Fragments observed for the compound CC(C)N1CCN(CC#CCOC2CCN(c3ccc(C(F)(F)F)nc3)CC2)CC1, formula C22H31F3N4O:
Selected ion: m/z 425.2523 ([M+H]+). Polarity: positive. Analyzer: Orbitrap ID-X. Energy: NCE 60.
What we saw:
56.0493:8 70.0649:15 72.0806:13 86.0963:12 98.0963:12 105.0701:28 111.0916:66 113.1073:14 126.1151:100 141.1387:13 209.0890:11 229.0954:12
